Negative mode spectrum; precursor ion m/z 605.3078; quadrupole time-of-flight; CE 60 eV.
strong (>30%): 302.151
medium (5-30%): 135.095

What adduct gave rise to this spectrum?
[2M-H]-
Monoisotopic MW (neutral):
303.1583
Empirical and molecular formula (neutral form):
C16H21N3O3
Annotate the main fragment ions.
302.151 C16H20N3O3-, 135.095 C8H11N2-
Which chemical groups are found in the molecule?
carboxylic acid, amide, pyrazole
Translate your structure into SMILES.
CC1CCCc2cc(C(=O)NC3CC(C(=O)O)C4CC34)nn21
